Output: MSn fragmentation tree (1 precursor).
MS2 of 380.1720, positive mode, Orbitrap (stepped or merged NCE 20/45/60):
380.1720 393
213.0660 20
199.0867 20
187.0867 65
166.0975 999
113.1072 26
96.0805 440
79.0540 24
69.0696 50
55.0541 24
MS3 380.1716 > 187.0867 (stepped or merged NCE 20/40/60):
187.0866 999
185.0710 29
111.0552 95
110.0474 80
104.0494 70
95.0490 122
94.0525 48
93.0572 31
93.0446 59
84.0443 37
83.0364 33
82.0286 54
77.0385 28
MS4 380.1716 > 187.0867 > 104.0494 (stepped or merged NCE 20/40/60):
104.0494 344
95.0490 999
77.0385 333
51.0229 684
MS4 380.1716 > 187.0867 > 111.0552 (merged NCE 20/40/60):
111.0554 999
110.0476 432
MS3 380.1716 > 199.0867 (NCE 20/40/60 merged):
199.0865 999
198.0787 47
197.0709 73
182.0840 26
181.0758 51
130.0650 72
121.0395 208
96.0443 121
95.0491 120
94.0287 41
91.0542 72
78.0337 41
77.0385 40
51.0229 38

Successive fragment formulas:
C20H22N5O3+ -(C9H11N3O2)-> C11H11N2O+ -(C6H4)-> C5H7N2O+
C20H22N5O3+ -(C8H11N3O2)-> C12H11N2O+
Q: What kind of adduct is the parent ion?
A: [M+H]+
Q: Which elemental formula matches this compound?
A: C20H21N5O3
Q: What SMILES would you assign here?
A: O=C(Cn1nc2n(c1=O)CCCCC2)Nc1cnccc1Oc1ccccc1
